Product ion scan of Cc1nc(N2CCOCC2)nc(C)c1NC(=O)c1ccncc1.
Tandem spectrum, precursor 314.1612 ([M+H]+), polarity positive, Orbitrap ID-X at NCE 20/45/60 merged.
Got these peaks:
data <- data.frame(peak_mz = c(78.034, 80.049, 106.029, 124.087, 148.087, 161.071, 163.098, 164.106, 166.098, 252.125, 270.135, 314.162),
  int = c(3, 3, 11, 3, 5, 3, 7, 16, 3, 5, 10, 100),
  ion = c("C5H4N+", "C5H6N+", "C6H4NO+", "C6H10N3+", "C8H10N3+", "C9H9N2O+", "C8H11N4+", "C8H12N4+", "C8H12N3O+", "C14H14N5+", "C14H16N5O+", "C16H20N5O2+"))
